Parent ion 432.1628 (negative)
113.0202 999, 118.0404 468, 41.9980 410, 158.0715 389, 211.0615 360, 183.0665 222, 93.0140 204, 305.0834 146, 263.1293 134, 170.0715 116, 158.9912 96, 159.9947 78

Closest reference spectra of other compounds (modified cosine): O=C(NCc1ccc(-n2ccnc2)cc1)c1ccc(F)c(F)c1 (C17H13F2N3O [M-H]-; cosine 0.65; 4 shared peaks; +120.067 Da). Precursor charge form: [M-H]-. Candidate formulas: C17H33ClFNO6S (-0.1 ppm), C14H27F4N7S2 (-1.1 ppm), C19H32NO6PS (+3.0 ppm), C24H21F2N5O (-3.1 ppm), C22H29ClN3O2P (+3.4 ppm); 77 CHNOPSFCl formulas within 5 ppm. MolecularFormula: C24H21F2N5O. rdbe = 16. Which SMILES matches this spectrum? O=C(c1cc(F)ccc1F)N1CCC2(C1)Nc1cccnc1N=C2NCc1ccccc1. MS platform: Orbitrap ID-X. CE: NCE 60%.
